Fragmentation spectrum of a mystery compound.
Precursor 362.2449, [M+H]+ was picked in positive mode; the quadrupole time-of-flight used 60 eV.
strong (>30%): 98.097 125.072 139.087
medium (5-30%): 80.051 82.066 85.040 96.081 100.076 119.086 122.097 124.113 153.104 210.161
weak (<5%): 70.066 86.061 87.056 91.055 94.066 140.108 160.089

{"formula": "C20H31N3O3", "smiles": "Cc1ccc(C)c(OCC(O)CN2CCC(N3CCNC3=O)CC2)c1C"}
